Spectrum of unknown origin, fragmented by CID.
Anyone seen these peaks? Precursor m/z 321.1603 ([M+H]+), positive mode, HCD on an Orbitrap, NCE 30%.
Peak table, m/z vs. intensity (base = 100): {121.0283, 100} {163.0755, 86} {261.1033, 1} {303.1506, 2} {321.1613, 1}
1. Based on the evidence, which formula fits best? C20H20N2O2
2. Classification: Quinolines and derivatives
3. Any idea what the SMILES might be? Cc1ccc2cccc(NC(=O)c3ccc(OC(C)C)cc3)c2n1
